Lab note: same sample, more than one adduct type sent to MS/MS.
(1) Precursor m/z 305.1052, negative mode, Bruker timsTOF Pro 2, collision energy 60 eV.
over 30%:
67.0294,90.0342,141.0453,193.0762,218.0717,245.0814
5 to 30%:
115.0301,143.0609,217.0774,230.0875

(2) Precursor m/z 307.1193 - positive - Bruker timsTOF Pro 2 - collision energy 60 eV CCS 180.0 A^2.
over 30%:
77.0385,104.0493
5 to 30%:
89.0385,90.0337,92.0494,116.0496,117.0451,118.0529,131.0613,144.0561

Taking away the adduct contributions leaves 306.1125 from 305.1052 as [M-H]-, 306.1120 from 307.1193 as [M+H]+.
FORMULA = C17H14N4O2
FRAGMENTS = from the [M+H]+ precursor, 92.0494 C6H6N+; 90.0337 C6H4N+; 77.0385 C6H5+
SMILES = c1cccc(-c2ncc(C(=O)O)c(C=Cc3ccnn3C)n2)c1
